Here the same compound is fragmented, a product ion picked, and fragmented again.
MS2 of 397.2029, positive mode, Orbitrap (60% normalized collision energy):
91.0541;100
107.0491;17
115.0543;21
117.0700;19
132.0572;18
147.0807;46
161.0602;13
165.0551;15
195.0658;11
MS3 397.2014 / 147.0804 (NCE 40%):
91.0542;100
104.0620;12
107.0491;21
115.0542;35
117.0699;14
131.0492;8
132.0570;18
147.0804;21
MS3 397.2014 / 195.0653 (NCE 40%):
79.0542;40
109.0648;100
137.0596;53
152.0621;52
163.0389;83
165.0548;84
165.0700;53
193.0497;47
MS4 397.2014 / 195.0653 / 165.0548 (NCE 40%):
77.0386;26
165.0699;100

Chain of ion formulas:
C24H29O5+, minus C14H18O4 gives C10H11O+
C24H29O5+, minus C14H18O gives C10H11O4+, minus CH2O gives C9H9O3+
Question: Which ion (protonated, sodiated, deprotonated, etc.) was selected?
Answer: [M+H]+
Question: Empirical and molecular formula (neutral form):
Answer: C24H28O5
Question: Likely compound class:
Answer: Linear 1,3-diarylpropanoids / Chalcones and dihydrochalcones
Question: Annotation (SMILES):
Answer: COc1ccc(C=CC(=O)c2c(OC)cc(OC)c(CC=C(C)C)c2OC)cc1
